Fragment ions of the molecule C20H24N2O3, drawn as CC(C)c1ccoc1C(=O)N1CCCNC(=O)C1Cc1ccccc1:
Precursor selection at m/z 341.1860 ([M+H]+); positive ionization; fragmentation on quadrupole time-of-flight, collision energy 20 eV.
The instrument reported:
134.0970	19
137.0602	20
187.1233	4
194.1182	61
203.1184	3
231.1131	3
313.1919	100
341.1865	19
Ion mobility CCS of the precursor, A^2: 180.2
